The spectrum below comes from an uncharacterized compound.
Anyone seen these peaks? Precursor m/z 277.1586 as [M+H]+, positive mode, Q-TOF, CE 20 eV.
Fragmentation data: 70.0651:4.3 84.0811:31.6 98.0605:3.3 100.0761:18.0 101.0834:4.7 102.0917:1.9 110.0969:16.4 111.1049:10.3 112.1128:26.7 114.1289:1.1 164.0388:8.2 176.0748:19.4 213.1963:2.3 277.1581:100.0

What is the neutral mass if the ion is [M+H]+? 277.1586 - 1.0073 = 276.1513 Da.
10 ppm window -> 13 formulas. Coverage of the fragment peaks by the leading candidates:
C10H18F2N6O +1.1 ppm, 98%
C12H22ClFN4 -1.4 ppm, 70%
C12H24N2O3S +2.0 ppm, 100%
C13H17FN6 +5.3 ppm, 83%
The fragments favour C12H24N2O3S (+2.0 ppm; RDBE 2).
Key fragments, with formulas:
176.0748 C7H14NO2S+, loss of C5H11NO
164.0388 C5H10NO3S+, loss of C7H15N
112.1128 C7H14N+, loss of C5H11NO3S
111.1049 C7H13N+, loss of C5H12NO3S
110.0969 C7H12N+, loss of C5H13NO3S
101.0834 C5H11NO+, loss of C7H14NO2S
100.0761 C5H10NO+, loss of C7H15NO2S
84.0811 C5H10N+, loss of C7H15NO3S
70.0651 C4H8N+, loss of C8H17NO3S
Fragment-to-structure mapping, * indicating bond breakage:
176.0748 *S(=O)(=O)N1CCCCCCC1
164.0388 *S(=O)(=O)N1CCOC(C)C1
112.1128 *N1CCCCCCC1
111.1049 *N1CCCCCCC1
The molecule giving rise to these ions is CC1CN(S(=O)(=O)N2CCCCCCC2)CCO1 (C12H24N2O3S).
